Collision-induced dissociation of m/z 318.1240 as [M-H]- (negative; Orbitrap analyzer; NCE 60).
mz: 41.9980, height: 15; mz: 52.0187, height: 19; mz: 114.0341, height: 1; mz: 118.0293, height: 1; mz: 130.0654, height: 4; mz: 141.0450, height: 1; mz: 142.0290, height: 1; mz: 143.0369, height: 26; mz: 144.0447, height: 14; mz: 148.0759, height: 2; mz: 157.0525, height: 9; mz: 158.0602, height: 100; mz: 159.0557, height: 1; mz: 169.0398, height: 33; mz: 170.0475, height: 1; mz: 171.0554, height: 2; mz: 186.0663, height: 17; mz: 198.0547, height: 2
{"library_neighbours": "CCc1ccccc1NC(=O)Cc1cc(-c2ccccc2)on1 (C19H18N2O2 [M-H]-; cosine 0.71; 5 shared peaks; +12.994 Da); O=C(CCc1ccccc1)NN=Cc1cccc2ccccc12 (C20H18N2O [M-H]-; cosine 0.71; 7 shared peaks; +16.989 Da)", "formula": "C19H17N3O2", "diagnostic_ions": "41.9980 = cyanate", "groups": "amide; phenol; benzene ring; pyridine", "smiles": "O=C(CCc1ccccc1)NN=Cc1ccc2cccc(O)c2n1"}
